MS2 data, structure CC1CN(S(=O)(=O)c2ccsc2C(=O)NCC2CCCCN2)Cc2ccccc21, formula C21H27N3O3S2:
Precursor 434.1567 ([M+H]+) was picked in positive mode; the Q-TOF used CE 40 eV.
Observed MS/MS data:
mass;rel. int. %;label
287.0526;100;
417.1321;47;C21H25N2O3S2+
98.0975;35;C6H12N+
434.1587;27;C21H28N3O3S2+
320.0422;18;C15H14NO3S2+
208.0799;10;C11H14NOS+
269.0426;9;
146.0977;9;C10H12N+
272.0420;8;C11H14NO3S2+
81.0714;8;C6H9+
416.1477;7;C21H26N3O2S2+
174.9528;7;C5H3O3S2+
